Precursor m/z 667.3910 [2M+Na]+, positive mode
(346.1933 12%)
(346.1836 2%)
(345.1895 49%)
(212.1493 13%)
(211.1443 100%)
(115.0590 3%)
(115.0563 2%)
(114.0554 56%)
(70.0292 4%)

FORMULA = C16H26N4O3
SMILES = CC(C)c1nc(C2CCCCCN2C(=O)N2CCOCC2)no1
INSTRUMENT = Bruker timsTOF Pro 2
COLLISION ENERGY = 60 eV
CCS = 259.8
